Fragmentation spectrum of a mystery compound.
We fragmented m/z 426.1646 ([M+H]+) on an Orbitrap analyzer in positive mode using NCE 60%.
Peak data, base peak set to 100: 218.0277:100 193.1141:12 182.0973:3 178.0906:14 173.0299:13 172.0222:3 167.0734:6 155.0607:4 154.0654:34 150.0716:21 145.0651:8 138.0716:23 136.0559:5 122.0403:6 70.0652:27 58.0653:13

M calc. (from [M+H]+): 426.1646 - 1.0073 = 425.1573 Da
Formula: C23H24FN3O2S, 0.0 ppm, RDBE 13 (one of 86 candidates at 5 ppm).
Observed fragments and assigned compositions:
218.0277 C11H8NO2S+, loss of C12H17FN2
173.0299 C10H7NS+, loss of C13H18FN2O2
154.0654 C11H8N+, loss of C12H17FN2O2S
150.0716 C9H9FN+, loss of C14H16N2O2S
138.0716 C8H9FN+, loss of C15H16N2O2S
70.0652 C4H8N+, loss of C19H17FN2O2S
58.0653 C3H8N+, loss of C20H17FN2O2S
Candidate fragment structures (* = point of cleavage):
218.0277 *CN1c2cccc3cccc(c23)S1(=O)=O
Based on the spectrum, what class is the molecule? Benzenoids > Naphthalenes > Naphthalene sulfonic acids and derivatives
So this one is Fananserin, C23H24FN3O2S, with SMILES N1(c2ccc(F)cc2)CCN(CCCN2c3cccc4cccc(c34)S2(=O)=O)CC1.
